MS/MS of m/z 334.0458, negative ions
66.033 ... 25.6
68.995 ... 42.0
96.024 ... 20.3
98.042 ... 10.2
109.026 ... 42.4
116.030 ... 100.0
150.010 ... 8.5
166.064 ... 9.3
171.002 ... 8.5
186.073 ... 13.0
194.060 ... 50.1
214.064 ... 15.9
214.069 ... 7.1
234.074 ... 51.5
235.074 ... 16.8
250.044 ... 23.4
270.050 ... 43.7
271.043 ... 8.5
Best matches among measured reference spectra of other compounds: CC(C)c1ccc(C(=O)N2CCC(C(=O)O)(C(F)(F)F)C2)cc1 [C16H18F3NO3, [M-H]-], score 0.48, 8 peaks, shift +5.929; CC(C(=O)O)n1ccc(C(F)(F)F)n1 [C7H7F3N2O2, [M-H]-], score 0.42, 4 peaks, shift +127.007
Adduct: [M-H]-
Theoretical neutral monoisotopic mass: 335.0536
Formula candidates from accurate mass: C8H15ClFN3O8 (-0.3 ppm), C14H13ClF3NO3 (-1.6 ppm), C10H17ClF2NO5P (+8.9 ppm); 97 CHNOPSFCl formulas within 10 ppm
Chemical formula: C14H13ClF3NO3
Main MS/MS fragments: 271.043 C12H11ClFNO3-, 270.050 C13H11ClF2NO-, 250.044 C13H10ClFNO-, 150.010 C8H5ClN-, 116.030 C5H4F2N-, 109.026 C4H4F3-, 68.995 CF3-, 66.033 C4H4N-
Annotation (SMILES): C(F)(F)(F)C1(C(=O)O)CCN(C(=O)c2ccc(C)cc2Cl)C1
Which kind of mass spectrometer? Bruker timsTOF Pro 2
Which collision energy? 40 eV
CCS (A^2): 247.0
